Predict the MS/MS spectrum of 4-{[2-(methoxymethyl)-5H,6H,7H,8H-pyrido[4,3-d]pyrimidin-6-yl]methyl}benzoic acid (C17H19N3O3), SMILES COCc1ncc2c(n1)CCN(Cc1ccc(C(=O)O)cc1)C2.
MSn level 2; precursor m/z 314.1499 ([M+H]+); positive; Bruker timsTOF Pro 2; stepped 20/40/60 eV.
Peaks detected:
intense (above 30% of base peak):
151.0868 [C8H11N2O+] 107.0502 [C7H7O+]
moderate (5-30%):
218.0891 180.1115 [C9H14N3O+] 165.0880 156.1368 135.0438 [C8H7O2+] 120.0665
faint (below 5%):
129.0201 [C8H3NO+]
